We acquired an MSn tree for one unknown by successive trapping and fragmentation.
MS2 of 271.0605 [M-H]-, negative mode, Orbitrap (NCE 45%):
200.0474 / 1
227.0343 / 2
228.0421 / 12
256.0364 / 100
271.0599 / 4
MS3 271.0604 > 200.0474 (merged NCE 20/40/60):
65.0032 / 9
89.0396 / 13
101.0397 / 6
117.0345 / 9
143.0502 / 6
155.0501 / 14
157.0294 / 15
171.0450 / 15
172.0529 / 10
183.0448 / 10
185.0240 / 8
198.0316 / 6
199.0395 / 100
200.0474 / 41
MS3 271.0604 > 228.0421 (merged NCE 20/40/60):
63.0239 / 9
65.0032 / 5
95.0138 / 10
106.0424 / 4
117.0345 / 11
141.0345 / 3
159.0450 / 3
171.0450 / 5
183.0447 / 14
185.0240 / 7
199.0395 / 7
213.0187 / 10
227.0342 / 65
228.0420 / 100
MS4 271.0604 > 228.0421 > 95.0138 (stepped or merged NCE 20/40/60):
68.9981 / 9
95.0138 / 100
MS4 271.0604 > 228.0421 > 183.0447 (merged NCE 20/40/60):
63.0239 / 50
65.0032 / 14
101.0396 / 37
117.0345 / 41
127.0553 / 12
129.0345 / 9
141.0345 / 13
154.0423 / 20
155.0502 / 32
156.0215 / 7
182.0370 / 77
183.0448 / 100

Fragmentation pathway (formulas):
C15H11O5- -(C3H3O2)-> C12H8O3-
C15H11O5- -(C2H3O)-> C13H8O4- -(CHO2)-> C12H7O2-
- Formula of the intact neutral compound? C15H12O5
- 2D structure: COc1cc(O)c2c(=O)c3c(C)cc(O)cc3oc2c1
- Name: Griseoxanthone C
- Source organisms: Penicillium griseofulvum, Penicillium concentricum, Penicillium canescens
